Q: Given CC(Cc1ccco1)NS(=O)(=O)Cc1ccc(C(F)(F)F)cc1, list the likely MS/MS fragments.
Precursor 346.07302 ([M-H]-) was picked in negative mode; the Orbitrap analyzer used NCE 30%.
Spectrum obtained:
m/z: 63.96187 i: 4
m/z: 64.96963 i: 23
m/z: 78.97284 i: 3
m/z: 105.99613 i: 59
m/z: 159.04177 i: 11
m/z: 187.02992 i: 3
m/z: 200.06834 i: 3
m/z: 202.01688 i: 5
m/z: 223.00360 i: 3
m/z: 238.01444 i: 100
m/z: 264.02997 i: 38
m/z: 346.07196 i: 30
